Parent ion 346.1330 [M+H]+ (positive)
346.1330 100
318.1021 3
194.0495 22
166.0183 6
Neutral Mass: 345.1259
Formula: C16H19N5O2S
Class: Imidazopyrimidines / Purines and purine derivatives
Smiles: CCCOc1ccc(OCCSc2nc3ncnc(N)c3[nH]2)cc1
Instrument: Orbitrap ID-X
Collision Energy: NCE 20%
